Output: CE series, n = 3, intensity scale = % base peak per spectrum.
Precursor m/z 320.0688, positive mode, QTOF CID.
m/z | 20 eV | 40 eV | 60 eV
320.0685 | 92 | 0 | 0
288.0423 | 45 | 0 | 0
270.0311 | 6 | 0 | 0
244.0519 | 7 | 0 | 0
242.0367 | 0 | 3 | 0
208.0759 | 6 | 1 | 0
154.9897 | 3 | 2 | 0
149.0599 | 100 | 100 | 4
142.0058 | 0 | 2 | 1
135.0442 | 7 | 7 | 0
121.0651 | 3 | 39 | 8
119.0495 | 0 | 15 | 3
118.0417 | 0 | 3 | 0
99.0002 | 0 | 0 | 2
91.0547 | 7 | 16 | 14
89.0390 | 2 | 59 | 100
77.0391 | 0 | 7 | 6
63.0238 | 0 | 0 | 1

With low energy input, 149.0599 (C9H9O2+) is the prominent product ion; with high energy input, 89.0390 (C7H5+) is.
adduct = [M+H]+
formula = C16H14ClNO4
smiles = c1(Cl)cc(NC(=O)c2cccc(COC)c2)ccc1C(=O)O
